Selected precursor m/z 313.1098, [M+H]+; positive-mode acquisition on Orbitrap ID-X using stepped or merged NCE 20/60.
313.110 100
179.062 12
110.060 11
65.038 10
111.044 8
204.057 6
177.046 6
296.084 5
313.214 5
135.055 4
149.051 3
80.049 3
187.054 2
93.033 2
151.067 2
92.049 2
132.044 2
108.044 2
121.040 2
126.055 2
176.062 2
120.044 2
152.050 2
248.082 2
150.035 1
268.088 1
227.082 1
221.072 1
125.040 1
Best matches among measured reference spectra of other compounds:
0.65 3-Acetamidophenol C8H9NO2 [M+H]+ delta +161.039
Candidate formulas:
C16H13FN4O2 (+0.9 ppm), C13H22F2O2S2 (-1.3 ppm), C9H21N4O4PS (+1.3 ppm), C10H19Cl2FN6 (-2.3 ppm); 23 CHNOPSFCl formulas within 5 ppm
Give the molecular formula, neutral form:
C16H13FN4O2
Assigned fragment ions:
296.084 C16H11FN3O2+; 204.057 C10H7FN3O+; 110.060 C6H8NO+; 80.049 C5H6N+; 65.038 C5H5+
Predicted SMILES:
Oc1cccc(Nc2ncc(F)c(Nc3cccc(O)c3)n2)c1
